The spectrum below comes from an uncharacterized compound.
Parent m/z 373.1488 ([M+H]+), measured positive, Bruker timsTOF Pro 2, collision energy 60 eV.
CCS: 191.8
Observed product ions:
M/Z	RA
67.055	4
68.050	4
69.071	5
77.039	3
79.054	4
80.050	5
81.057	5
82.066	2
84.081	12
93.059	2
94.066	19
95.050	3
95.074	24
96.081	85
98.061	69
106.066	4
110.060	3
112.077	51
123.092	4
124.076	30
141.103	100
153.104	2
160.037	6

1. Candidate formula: C16H19F3N4O3
2. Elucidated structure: NC(=O)C1CCN(CC(=O)NCC(=O)Nc2ccc(F)c(F)c2F)CC1
